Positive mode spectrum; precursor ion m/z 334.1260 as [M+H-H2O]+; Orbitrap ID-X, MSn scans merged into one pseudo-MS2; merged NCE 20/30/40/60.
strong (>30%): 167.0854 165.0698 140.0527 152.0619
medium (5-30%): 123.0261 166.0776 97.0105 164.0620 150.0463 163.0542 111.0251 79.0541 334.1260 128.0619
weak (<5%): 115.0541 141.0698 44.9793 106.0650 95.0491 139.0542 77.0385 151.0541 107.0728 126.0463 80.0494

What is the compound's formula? C21H21NO2S. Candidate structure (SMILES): Cc1ccsc1C(O)CNC(=O)C(c1ccccc1)c1ccccc1.
